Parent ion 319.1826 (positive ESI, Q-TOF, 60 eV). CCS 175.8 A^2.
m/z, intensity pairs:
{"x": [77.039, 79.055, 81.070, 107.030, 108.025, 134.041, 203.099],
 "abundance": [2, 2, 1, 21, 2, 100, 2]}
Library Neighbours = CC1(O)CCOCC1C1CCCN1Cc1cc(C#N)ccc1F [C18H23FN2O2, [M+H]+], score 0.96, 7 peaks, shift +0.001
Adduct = [M+H]+
Neutral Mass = 318.1744
Candidate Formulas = C18H23FN2O2 (+3.0 ppm), C12H25F3N2O4 (-4.1 ppm), C8H21F3N8O2 (+4.3 ppm), C15H24F6 (-9.1 ppm); 27 CHNOPSFCl formulas within 10 ppm
Formula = C18H23FN2O2
Precursor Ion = C18H24FN2O2+
Fragments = 134.041 C8H5FN+; 107.030 C7H4F+
Smiles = CC1(O)CCOCC1C1CCCN1Cc1ccc(C#N)c(F)c1
